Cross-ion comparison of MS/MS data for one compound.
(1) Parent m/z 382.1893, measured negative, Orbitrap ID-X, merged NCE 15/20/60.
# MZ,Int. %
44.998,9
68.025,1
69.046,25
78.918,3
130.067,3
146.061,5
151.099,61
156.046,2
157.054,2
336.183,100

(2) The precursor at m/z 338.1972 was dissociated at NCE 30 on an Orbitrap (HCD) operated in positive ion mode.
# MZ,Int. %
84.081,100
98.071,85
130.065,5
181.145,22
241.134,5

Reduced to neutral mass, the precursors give 337.1911 from 382.1893 as [M+HCOO]-; 337.1899 from 338.1972 as [M+H]+.
Formula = C19H23N5O
Fragments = from the [M+HCOO]- precursor, 336.183 C19H22N5O-; 151.099 C7H11N4-
Name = 1-[2-(4-ETHYL-4H-1,2,4-TRIAZOL-3-YL)PIPERIDIN-1-YL]-2-(1H-INDOL-3-YL)ETHAN-1-ONE
Smiles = CCn1cnnc1C1CCCCN1C(=O)Cc1c[nH]c2ccccc12
